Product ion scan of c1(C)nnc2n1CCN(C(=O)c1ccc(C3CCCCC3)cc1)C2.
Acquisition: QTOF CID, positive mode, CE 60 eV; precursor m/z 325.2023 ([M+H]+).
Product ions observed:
mz: 77.0389 79.0544 81.0702 91.0544 93.0699 103.0546 105.0340 105.0701 115.0551 117.0701 129.0701 131.0860 144.0936 159.1172 187.1129
relative abundance: 12 8 7 100 3 4 19 18 17 33 11 17 4 6 70
CCS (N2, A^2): 191.4
